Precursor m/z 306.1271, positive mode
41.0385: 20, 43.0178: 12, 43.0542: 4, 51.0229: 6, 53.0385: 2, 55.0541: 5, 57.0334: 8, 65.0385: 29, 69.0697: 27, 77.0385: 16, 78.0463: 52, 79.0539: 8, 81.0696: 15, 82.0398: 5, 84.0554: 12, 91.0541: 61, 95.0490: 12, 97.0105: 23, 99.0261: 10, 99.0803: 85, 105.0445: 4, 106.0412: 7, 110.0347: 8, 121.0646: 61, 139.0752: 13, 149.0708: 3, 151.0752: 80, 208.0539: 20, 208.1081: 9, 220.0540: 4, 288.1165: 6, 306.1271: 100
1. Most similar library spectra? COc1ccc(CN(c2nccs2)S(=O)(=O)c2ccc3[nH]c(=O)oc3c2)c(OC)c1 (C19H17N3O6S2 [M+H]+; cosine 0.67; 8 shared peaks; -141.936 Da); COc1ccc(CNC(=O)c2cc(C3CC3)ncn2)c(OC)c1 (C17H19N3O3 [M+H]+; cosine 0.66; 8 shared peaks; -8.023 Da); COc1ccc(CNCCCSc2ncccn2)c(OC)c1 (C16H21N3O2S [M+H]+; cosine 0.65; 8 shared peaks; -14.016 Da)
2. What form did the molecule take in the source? [M+H]+
3. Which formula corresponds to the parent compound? C15H19N3O2S
4. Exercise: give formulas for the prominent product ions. 99.0803 C6H11O+, 69.0697 C5H9+, 65.0385 C5H5+
5. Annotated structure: c1c(NC(=O)Cc2cccs2)cnn1CC1CCOCC1
6. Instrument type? Orbitrap ID-X, MSn scans merged into one pseudo-MS2
7. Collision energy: merged NCE 20/30/40/60
